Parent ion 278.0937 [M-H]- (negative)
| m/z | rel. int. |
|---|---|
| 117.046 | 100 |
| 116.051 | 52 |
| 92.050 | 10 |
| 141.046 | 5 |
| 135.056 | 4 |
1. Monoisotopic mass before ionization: 279.1008
2. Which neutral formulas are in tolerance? C9H18F4NO2P (-0.5 ppm), C16H13N3O2 (+0.7 ppm), C14H18NO3P (-5.2 ppm), C9H10FN9O (+6.2 ppm), C11H19FNO4P (-9.3 ppm); 26 CHNOPSFCl formulas within 10 ppm
3. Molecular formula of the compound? C16H13N3O2
4. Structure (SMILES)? NC(=O)c1ccccc1NC(=O)c1c[nH]c2ccccc12
5. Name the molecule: N-(2-carbamoylphenyl)-1H-indole-3-carboxamide
6. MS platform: Bruker timsTOF Pro 2
7. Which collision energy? 60 eV
8. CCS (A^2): 165.8
